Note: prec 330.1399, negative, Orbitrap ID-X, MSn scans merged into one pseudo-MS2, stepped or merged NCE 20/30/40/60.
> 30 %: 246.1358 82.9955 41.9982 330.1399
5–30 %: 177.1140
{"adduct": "[M-H]-", "neutral_mass": "331.1467", "candidate_formulas": "C17H27Cl2NO (+0.6 ppm), C16H21N5OS (+1.5 ppm), C14H23FN3O3P (+3.2 ppm), C13H19F6N3 (-3.4 ppm); 20 CHNOPSFCl formulas within 5 ppm", "formula": "C16H21N5OS", "fragments": "246.1358 C12H16N5O-, 177.1140 C9H13N4-, 82.9955 C4H3S-, 41.9982 CNO-", "diagnostic_ions": "41.9982 = cyanate", "smiles": "Cc1nc(NCCNC(=O)c2cccs2)cc(N2CCCC2)n1"}
